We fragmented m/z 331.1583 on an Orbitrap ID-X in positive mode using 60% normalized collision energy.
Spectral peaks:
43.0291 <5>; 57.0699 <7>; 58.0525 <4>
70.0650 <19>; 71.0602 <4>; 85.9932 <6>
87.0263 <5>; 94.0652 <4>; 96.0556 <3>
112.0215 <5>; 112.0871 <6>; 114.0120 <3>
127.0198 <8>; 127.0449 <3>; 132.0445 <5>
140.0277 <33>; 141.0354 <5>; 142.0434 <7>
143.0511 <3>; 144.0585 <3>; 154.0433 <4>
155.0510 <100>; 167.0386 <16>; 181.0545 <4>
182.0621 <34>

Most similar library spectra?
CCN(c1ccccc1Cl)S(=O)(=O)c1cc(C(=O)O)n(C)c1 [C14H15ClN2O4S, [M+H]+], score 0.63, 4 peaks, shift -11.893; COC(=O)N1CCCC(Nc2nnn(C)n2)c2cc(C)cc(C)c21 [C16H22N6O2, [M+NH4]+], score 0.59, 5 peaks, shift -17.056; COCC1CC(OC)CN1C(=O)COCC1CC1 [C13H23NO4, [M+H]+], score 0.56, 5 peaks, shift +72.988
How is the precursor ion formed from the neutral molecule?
[M+H]+
Proposed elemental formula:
C17H22N4OS
Are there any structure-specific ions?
57.0699 = butyl cation
Annotated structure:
CC(C)c1nnc2sc(COc3ccc(C(C)(C)C)cc3)nn12
